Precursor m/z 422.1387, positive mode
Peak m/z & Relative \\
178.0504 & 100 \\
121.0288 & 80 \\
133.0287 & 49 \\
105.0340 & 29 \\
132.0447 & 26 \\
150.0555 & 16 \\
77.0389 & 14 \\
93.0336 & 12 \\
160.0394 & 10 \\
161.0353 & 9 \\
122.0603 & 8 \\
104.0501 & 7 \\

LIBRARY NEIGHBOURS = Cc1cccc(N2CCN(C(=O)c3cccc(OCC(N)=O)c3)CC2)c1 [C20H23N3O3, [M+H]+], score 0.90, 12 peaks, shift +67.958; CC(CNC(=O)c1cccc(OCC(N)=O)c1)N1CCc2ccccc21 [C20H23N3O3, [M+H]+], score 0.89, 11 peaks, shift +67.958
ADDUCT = [M+H]+
FORMULA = C19H23N3O6S
PRECURSOR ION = C19H24N3O6S+
DIAGNOSTIC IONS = 105.0340 = benzoyl; 77.0389 = phenyl
SMILES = CCN(CC)S(=O)(=O)c1ccc(O)c(NC(=O)c2cccc(OCC(N)=O)c2)c1
INSTRUMENT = Bruker timsTOF Pro 2
COLLISION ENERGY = 60 eV
CCS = 189.6
